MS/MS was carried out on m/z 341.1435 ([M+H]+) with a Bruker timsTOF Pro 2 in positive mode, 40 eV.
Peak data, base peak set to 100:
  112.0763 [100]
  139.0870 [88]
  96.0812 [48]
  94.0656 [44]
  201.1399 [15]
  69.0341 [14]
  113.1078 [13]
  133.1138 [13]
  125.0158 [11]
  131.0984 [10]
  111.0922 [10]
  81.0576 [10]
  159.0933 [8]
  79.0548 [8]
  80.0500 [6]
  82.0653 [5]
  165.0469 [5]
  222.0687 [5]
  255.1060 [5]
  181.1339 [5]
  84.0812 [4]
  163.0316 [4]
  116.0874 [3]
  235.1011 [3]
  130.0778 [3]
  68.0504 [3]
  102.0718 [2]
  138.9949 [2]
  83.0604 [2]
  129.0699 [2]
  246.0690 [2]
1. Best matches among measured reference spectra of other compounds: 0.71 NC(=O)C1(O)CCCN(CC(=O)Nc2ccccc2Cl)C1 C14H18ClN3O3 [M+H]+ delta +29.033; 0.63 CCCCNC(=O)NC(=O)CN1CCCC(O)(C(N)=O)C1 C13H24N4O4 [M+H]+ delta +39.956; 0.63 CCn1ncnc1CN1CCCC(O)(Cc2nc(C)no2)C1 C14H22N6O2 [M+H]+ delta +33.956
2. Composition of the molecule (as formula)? C17H22ClFN2O2
3. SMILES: FC1(C)CNCCN(C(=O)C2CCOC2c2ccc(Cl)cc2)C1
